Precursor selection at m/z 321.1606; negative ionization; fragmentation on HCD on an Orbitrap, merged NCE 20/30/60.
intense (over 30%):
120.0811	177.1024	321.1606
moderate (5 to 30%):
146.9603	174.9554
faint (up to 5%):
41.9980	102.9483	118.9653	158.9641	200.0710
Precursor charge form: [M-H]-
Neutral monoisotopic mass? 322.1681
What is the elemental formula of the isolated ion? C20H21N2O2-
Identify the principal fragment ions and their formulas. 200.0710 C12H10NO2-; 177.1024 C10H13N2O-; 120.0811 C8H10N-; 41.9980 CNO-
Determine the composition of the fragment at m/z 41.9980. CNO-
Loss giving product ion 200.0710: C8H11N
Which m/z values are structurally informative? 41.9980 = cyanate
What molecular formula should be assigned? C20H22N2O2
What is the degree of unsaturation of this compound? 11
Which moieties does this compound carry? amide, lactam, benzene ring
Structure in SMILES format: Cc1ccc(NC(=O)CN2CC(c3ccccc3)CC2=O)cc1C
